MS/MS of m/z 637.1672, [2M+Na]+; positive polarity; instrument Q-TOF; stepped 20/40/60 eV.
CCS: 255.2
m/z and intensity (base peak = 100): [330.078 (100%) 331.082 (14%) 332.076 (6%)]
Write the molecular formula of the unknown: C15H15ClFN3O.
